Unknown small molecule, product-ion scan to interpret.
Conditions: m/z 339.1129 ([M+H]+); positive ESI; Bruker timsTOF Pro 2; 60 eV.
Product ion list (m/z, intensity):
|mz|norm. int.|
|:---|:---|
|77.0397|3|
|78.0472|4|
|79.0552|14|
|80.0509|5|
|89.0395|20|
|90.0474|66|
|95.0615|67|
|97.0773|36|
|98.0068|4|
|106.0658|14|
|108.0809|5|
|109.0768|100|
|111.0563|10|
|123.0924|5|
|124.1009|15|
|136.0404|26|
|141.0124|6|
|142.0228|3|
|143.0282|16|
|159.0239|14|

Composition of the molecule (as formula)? C14H18N4O4S
Substructures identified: nitro, sulfonamide, benzene ring, pyrazole
Best-matching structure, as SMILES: CCn1nc(C)c(S(=O)(=O)NCc2cccc([N+](=O)[O-])c2)c1C
Give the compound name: 1-ethyl-3,5-dimethyl-N-[(3-nitrophenyl)methyl]-1H-pyrazole-4-sulfonamide
